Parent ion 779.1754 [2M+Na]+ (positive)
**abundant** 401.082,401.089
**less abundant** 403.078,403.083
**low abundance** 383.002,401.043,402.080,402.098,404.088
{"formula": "C19H17ClF2N2O2", "rdbe": "11", "instrument": "Bruker timsTOF Pro 2", "collision_energy": "20 eV", "ccs": "258.5"}
